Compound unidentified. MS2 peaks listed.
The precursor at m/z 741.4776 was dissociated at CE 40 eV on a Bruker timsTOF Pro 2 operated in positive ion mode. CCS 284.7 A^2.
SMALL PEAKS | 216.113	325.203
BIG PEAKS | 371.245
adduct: [2M+H]+
precursor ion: C42H61N8O4+
fragments: 371.245 C21H31N4O2+; 216.113 C12H14N3O+
formula: C21H30N4O2
name: 6-{3-tert-butyl-1-methyl-1H-pyrazolo[3,4-b]pyridine-5-carbonyl}-2-ethoxy-6-azaspiro[3.4]octane
smiles: CCOC1CC2(CCN(C(=O)c3cnc4c(c3)c(C(C)(C)C)nn4C)C2)C1
